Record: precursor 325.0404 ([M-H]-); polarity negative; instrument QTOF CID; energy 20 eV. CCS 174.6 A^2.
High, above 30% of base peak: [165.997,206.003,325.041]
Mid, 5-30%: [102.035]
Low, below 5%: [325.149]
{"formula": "C15H10N4O3S", "groups": "nitrile, sulfonamide, benzene ring", "smiles": "N#Cc1cccc(S(=O)(=O)Nc2nnc(-c3ccccc3)o2)c1"}
